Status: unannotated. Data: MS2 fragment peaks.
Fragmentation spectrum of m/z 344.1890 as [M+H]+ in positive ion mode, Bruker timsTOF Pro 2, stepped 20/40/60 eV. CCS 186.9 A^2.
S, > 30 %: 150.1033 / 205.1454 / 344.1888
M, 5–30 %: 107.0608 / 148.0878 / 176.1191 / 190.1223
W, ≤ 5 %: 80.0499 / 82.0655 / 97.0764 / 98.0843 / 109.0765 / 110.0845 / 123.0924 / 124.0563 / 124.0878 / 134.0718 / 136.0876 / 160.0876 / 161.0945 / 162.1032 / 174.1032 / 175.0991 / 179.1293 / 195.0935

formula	C18H22FN5O
smiles	Cc1cnc(C)c(N2CCN(CC(=O)Nc3ccc(F)cc3)CC2)n1
